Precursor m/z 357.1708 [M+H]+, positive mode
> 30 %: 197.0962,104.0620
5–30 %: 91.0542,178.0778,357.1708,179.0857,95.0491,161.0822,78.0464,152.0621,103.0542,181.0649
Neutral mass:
356.1637
Which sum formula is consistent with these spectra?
C22H20N4O
Assign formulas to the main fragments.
197.0962 C14H13O+, 179.0857 C14H11+, 178.0778 C14H10+, 161.0822 C8H9N4+, 104.0620 C8H8+, 95.0491 C6H7O+, 91.0542 C7H7+, 78.0464 C6H6+
Diagnostic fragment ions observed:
91.0542 = benzyl/tropylium
Structural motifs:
aniline nitrogen, benzene ring, pyrimidine
Q: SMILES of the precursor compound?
n1cnc(NCCc2ccc(Oc3ccccc3)cc2)c2cc(N)ccc12
Instrument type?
Orbitrap ID-X, MSn scans merged into one pseudo-MS2
Energy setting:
NCE 20/40/45/60 merged
